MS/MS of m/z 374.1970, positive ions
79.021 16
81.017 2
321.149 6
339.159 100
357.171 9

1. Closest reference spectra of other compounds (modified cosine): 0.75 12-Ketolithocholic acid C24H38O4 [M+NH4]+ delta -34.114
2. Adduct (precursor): [M+NH4]+
3. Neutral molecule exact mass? 356.1624
4. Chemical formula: C21H24O5
5. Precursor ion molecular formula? C21H28NO5+
6. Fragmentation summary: 357.171 C21H25O5+; 339.159 C21H23O4+; 321.149 C21H21O3+
7. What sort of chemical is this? Phenylpropanoids and polyketides > Stilbenes
8. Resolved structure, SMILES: COc1cc(CCc2ccccc2)c(C(=O)O)c2c1CC(C(C)(C)O)O2
9. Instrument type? Orbitrap ID-X
10. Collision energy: NCE 15%
